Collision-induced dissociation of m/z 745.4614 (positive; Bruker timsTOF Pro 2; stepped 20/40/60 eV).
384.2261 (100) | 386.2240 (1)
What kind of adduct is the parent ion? [2M+Na]+
So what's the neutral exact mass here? 361.2365
Identify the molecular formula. C20H31N3O3
Which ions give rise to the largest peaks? 384.2261 C20H31N3NaO3+
